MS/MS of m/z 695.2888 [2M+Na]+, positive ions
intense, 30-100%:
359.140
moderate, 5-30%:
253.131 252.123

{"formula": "C17H24N2O3S", "smiles": "CC(C)S(=O)(=O)Cc1cccc(NC2CCN(C3CC3)C2=O)c1", "instrument": "Bruker timsTOF Pro 2", "collision_energy": "20/40/60 eV combined", "ccs": "247.9"}
